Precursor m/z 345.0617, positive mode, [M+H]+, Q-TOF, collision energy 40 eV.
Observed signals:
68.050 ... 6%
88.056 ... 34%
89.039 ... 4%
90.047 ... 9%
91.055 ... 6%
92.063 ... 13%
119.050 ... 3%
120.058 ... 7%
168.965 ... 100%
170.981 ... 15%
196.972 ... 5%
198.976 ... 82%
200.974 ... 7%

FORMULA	C14H18BrFN2O2
SMILES	COc1ccc(Br)cc1CN(C)C(=O)C1CC(F)CN1
